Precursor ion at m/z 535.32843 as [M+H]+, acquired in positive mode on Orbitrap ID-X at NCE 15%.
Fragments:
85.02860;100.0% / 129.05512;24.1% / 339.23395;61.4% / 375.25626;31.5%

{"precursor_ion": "C30H47O8+", "fragments": "375.25626 C23H35O4+; 339.23395 C23H31O2+; 85.02860 C4H5O2+", "formula": "C30H46O8", "rdbe": "8", "class": "Lipids and lipid-like molecules > Steroids and steroid derivatives > Steroid lactones", "groups": "lactone; alcohol; methoxy; steroid-type tetracycle", "smiles": "COC1C(O)C(C)OC(OC2CCC3(C)C(CCC4C3CCC3(C)C(C5=CC(=O)OC5)CCC43O)C2)C1O", "name": "Neriifolin"}
